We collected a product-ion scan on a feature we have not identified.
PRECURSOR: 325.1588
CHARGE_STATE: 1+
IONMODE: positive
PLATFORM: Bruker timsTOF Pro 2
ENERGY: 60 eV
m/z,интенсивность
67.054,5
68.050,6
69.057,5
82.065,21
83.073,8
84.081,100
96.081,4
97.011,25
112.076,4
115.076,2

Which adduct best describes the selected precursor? [M+H]+
Which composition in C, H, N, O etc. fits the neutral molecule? C16H24N2O3S
SMILES: COC(=O)C1(C)CCN(C(=O)NCC(C)Cc2cccs2)C1
Compound: methyl 3-methyl-1-{[2-methyl-3-(thiophen-2-yl)propyl]carbamoyl}pyrrolidine-3-carboxylate
